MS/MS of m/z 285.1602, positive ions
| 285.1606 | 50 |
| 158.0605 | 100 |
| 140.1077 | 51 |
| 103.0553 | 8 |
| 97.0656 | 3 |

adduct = [M+H]+
candidate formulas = C17H20N2O2 (+1.6 ppm), C14H24ClF3 (+3.7 ppm), C11H22F2N2O4 (-6.5 ppm), C10H17FN8O (+7.0 ppm), C10H25FN4S2 (+8.6 ppm); 23 CHNOPSFCl formulas within 10 ppm
formula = C17H20N2O2
smiles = c1ccc(-c2cnc(CN3CCC4(CCOC4)C3)o2)cc1
name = 7-[(5-phenyl-1,3-oxazol-2-yl)methyl]-2-oxa-7-azaspiro[4.4]nonane
instrument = Bruker timsTOF Pro 2
collision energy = 20 eV
ccs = 175.0
